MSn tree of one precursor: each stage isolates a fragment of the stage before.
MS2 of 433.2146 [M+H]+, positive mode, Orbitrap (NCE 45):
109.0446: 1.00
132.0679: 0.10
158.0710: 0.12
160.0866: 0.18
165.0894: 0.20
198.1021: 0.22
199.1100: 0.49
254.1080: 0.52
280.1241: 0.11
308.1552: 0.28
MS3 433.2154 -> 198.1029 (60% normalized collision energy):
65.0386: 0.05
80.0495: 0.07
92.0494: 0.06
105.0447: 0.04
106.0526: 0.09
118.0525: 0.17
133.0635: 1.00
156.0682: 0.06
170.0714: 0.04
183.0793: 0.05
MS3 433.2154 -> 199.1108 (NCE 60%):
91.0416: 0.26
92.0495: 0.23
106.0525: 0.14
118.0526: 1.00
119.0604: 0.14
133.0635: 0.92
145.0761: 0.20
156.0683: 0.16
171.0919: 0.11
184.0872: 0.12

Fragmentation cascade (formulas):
C24H26FN6O+ -(C12H14FN3O)-> C12H12N3+
What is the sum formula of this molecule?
C24H25FN6O
Inferred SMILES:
CN(c1nccc(=O)[nH]1)C1CCN(c2nc3ccccc3n2Cc2ccc(F)cc2)CC1
Record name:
Mizolastine
